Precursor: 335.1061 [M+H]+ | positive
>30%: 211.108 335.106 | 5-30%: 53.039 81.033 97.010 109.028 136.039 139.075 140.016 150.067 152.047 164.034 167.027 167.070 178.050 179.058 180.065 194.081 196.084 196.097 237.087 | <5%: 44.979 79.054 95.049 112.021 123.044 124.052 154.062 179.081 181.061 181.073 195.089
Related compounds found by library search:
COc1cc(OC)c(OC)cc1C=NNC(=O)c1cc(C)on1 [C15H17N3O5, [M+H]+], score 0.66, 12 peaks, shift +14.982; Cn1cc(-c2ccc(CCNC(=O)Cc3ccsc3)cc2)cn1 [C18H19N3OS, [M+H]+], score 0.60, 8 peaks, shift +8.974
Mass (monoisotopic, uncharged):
334.0987
Provide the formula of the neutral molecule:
C16H18N2O4S
Any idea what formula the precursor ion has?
C16H19N2O4S+
For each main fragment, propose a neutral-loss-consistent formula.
211.108 C10H15N2O3+; 194.081 C10H12NO3+; 97.010 C5H5S+
The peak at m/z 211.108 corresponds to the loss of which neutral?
C6H4OS
Which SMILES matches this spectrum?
COc1cc(OC)c(OC)cc1C=NNC(=O)Cc1cccs1
Which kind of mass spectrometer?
Orbitrap ID-X, MSn scans merged into one pseudo-MS2
Energy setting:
stepped or merged NCE 20/30/40/60
